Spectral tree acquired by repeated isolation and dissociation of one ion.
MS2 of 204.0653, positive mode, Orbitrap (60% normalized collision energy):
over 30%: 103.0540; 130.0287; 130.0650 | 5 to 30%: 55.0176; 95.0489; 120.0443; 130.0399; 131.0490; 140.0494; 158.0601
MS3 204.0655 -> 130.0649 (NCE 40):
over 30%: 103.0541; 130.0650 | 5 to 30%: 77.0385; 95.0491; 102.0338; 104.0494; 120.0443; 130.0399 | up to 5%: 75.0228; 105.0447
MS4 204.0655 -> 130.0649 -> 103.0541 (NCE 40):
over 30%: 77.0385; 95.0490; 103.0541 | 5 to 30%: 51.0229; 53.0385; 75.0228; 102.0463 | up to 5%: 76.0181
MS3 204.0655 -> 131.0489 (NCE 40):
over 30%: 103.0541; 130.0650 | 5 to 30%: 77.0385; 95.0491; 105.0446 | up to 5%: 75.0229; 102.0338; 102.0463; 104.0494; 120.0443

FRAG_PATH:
C11H10NO3+ -(C2H2O3)-> C9H8N+ -(CHN)-> C8H7+
Adduct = [M+H]+
Formula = C11H9NO3
Smiles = Cc1c(C(=O)O)[nH]c(=O)c2ccccc12
Name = 4-Methyl-1-oxo-1,2-dihydroisoquinoline-3-carboxylic acid
